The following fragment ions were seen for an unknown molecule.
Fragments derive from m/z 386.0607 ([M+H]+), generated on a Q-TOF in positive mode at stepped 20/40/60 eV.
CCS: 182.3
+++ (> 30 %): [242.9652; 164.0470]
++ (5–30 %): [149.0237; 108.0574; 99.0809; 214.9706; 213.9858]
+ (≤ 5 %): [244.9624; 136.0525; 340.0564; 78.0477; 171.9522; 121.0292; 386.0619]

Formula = C16H20BrNO5
Smiles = COc1ccc(C(NC(=O)C2OC(C)CC2C)C(=O)O)cc1Br
